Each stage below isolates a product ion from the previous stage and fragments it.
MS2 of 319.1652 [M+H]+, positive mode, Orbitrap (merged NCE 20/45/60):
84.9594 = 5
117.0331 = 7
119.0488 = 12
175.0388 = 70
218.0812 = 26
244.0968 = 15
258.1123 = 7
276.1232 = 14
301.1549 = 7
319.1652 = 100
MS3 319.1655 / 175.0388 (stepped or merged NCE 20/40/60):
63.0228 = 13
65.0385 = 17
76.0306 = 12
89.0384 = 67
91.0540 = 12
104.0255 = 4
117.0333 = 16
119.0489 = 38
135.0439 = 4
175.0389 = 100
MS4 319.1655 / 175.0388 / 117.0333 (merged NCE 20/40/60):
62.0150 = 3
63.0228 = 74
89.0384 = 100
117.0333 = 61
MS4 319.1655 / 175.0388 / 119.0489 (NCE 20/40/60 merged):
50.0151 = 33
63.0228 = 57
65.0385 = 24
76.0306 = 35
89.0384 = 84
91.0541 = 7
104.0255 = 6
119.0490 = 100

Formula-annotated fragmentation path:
C17H23N2O4+, minus C7H16N2O gives C10H7O3+, minus C2H2O2 gives C8H5O+
C17H23N2O4+, minus C7H16N2O gives C10H7O3+, minus C2O2 gives C8H7O+
- Elemental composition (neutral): C17H22N2O4
- Identify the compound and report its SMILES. COc1cccc2cc(C(=O)N3CCN(CC(C)O)CC3)oc12
